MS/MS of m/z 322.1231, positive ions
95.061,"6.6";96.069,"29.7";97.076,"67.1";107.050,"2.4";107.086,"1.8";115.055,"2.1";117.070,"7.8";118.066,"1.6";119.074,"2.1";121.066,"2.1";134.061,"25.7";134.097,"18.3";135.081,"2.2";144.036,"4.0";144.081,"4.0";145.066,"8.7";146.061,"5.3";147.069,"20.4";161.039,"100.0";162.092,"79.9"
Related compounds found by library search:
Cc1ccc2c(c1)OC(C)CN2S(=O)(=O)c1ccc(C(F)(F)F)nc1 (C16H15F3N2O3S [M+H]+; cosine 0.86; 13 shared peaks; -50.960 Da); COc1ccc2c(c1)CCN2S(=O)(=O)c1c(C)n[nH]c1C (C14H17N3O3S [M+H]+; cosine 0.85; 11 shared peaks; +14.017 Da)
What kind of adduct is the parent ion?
[M+H]+
Based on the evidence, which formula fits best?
C15H19N3O3S
Groups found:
aniline nitrogen, sulfonamide, benzene ring, pyrazole
Propose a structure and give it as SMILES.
Cc1ccc2c(c1)OC(C)CN2S(=O)(=O)c1c(C)n[nH]c1C
Which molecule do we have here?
4-[(3,5-dimethyl-1H-pyrazol-4-yl)sulfonyl]-2,7-dimethyl-3,4-dihydro-2H-1,4-benzoxazine
Instrument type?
Bruker timsTOF Pro 2
Which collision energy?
40 eV
CCS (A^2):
173.1
